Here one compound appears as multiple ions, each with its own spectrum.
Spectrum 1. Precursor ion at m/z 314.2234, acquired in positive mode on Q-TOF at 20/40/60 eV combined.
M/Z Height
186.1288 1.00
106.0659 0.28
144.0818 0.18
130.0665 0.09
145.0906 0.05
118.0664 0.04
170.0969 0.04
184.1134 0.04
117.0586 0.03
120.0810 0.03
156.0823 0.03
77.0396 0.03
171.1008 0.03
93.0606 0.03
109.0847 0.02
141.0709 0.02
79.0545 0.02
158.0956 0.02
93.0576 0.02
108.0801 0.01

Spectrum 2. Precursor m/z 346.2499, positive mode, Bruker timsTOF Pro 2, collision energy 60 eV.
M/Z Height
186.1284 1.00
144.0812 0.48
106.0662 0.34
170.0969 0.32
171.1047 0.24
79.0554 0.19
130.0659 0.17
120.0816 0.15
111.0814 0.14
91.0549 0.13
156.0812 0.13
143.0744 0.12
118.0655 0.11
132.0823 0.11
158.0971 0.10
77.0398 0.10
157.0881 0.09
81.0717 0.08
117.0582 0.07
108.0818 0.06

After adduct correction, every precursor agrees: 345.2423 from 314.2234 as [M+H-CH3OH]+; 345.2426 from 346.2499 as [M+H]+.
FORMULA	C20H31N3O2
FRAGMENTS	from the [M+H-CH3OH]+ precursor, 186.1288 C13H16N+; 145.0906 C10H11N+; 144.0818 C10H10N+; 130.0665 C9H8N+; 106.0659 C7H8N+
SMILES	COC1CCC(Nc2ccccc2CN2CCCC(C(N)=O)C2)CC1
